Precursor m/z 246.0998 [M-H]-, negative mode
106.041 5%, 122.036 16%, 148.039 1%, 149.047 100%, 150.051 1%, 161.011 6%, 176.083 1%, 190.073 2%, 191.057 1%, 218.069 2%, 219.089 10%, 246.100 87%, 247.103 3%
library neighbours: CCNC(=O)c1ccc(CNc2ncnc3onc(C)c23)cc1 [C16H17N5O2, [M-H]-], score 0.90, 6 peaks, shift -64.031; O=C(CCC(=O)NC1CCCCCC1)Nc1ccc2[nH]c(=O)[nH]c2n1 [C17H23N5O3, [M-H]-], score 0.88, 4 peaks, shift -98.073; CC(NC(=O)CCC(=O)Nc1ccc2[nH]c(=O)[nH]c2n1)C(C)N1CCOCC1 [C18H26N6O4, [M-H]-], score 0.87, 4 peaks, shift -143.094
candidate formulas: C11H13N5O2 (+0.6 ppm), C6H16F3N5S (-3.1 ppm), C8H14FN5O3 (-4.0 ppm); 10 CHNOPSFCl formulas within 10 ppm
formula: C11H13N5O2
fragments: 219.089 C10H11N4O2-, 149.047 C6H5N4O-, 122.036 C5H4N3O-, 106.041 C5H4N3-
smiles: c12ncnc(N(CC(N)=O)C3CC3)c1c(C)no2
instrument: Bruker timsTOF Pro 2
collision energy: 20 eV
ccs: 155.7
